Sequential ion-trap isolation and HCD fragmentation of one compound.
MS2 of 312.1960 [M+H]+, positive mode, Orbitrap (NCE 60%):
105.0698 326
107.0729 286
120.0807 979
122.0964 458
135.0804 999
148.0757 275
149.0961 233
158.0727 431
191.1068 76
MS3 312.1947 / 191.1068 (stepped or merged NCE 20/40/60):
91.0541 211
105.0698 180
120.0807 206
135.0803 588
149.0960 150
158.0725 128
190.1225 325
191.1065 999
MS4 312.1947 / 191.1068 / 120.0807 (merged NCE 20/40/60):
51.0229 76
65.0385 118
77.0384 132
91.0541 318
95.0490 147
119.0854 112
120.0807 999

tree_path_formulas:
C20H26NO2+, minus C8H11N gives C12H15O2+
Neutral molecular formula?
C20H25NO2
Assigned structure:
c1(C)cc(CCCC(=O)Nc2cc(C)ccc2C)ccc1OC
